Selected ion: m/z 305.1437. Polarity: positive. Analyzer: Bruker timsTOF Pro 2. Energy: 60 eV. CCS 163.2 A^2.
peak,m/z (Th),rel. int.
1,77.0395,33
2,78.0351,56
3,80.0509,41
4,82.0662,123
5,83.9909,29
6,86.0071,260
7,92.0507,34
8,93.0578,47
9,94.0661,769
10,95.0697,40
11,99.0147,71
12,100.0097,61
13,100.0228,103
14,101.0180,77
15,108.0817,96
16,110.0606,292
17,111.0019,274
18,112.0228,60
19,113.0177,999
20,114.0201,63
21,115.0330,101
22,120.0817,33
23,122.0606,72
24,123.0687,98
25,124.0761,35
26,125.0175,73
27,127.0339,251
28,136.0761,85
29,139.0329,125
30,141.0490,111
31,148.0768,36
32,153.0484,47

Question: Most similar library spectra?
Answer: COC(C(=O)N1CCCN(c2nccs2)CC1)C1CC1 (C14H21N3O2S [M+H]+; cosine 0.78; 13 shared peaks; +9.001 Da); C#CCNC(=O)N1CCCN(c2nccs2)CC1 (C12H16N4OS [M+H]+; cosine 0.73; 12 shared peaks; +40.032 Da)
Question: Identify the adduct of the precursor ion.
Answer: [M+H]+
Question: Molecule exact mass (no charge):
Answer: 304.1358
Question: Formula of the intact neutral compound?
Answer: C15H20N4OS
Question: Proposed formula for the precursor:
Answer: C15H21N4OS+
Question: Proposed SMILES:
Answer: Cn1ccc(CN2CCCN(c3nccs3)CC2)cc1=O
